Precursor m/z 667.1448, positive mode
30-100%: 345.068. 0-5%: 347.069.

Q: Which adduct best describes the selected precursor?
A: [2M+Na]+
Q: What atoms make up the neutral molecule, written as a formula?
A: C15H15FN2O3S
Q: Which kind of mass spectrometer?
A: Bruker timsTOF Pro 2
Q: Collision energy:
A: 20 eV
Q: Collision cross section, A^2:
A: 233.0
